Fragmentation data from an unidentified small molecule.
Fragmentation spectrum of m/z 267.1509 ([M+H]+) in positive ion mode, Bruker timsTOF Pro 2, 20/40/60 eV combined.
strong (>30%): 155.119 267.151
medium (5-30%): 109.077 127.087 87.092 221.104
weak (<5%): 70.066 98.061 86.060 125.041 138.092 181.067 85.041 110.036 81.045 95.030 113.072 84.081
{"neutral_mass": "266.1431", "precursor_ion": "C14H20FN2O2+", "fragments": "155.119 C8H15N2O+; 127.087 C6H11N2O+; 87.092 C4H11N2+", "diagnostic_ions": "70.066 = pyrrolinium (proline/pyrrolidine immonium)", "formula": "C14H19FN2O2", "rdbe": "6", "groups": "amide, primary amine, benzene ring, pyrrolidine, aryl fluoride", "smiles": "NC1CCN(C(=O)CCCOc2ccc(F)cc2)C1"}
